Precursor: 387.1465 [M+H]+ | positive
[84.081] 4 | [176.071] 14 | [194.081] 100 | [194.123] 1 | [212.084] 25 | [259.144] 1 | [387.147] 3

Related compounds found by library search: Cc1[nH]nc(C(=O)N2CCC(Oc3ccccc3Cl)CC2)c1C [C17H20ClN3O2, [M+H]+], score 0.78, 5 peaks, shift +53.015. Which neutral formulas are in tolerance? C19H19FN4O4 (+0.5 ppm), C17H27ClF3O2P (+0.8 ppm), C12H19FN10O2S (-1.3 ppm), C21H23ClN2O3 (-1.3 ppm); 60 CHNOPSFCl formulas within 5 ppm. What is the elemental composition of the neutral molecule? C21H23ClN2O3. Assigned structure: O=C(c1cc2c([nH]c1=O)CCCC2)N1CCCC(Oc2ccccc2Cl)C1. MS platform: Orbitrap ID-X. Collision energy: NCE 30%.
